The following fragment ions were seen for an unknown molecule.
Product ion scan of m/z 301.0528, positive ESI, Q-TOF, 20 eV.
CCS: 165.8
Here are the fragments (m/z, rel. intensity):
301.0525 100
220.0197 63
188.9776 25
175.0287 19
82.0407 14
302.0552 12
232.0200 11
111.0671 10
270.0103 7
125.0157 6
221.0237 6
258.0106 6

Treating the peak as [M+H]+ leaves a neutral of 301.0528 - 1.0073 = 300.0455 Da.
Within 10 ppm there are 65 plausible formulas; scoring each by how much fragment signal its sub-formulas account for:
C9H7ClF2N8 +1.7 ppm, 93%
C11H13ClN4O2S +2.5 ppm, 93%
C9H12N6O2S2 -2.6 ppm, 93%
C9H9F5N4S -4.3 ppm, 93%
NOTE: C11H13ClN4O2S and C9H7ClF2N8 tie on coverage -> reporting C11H13ClN4O2S (+2.5 ppm, RDBE 7)
Which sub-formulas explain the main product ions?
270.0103 C10H9ClN3O2S+, loss of methylamine (CH5N)
232.0200 C9H11ClNO2S+, loss of C2H3N3
220.0197 C8H11ClNO2S+, loss of C3H3N3
188.9776 C7H6ClO2S+, loss of C4H8N4
175.0287 C4H7N4O2S+, loss of C7H7Cl
125.0157 C7H6Cl+, loss of C4H8N4O2S; chlorobenzyl
111.0671 C4H7N4+, loss of C7H7ClO2S
82.0407 C3H4N3+, loss of C8H10ClNO2S
Fragment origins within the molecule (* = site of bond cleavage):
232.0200 *CN(C)S(=O)(=O)c1cccc(C)c1Cl
220.0197 *N(C)S(=O)(=O)c1cccc(C)c1Cl
188.9776 *S(=O)(=O)c1cccc(C)c1Cl
175.0287 *S(=O)(=O)N(C)Cc1nnc[nH]1
Top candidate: 2-chloro-N,3-dimethyl-N-[(4H-1,2,4-triazol-3-yl)methyl]benzene-1-sulfonamide, C11H13ClN4O2S, SMILES c1cc(C)c(Cl)c(S(=O)(=O)N(C)Cc2nnc[nH]2)c1
